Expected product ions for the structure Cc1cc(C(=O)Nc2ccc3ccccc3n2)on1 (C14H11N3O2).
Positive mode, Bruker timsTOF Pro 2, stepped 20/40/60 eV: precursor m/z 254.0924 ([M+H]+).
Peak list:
254.093 (73, C14H12N3O2+), 171.056 (43, C10H7N2O+), 157.076 (9), 146.061 (9), 145.077 (18, C9H9N2+), 128.050 (100, C9H6N+), 101.039 (14), 82.030 (35, C4H4NO+)
Collision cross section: 154.9
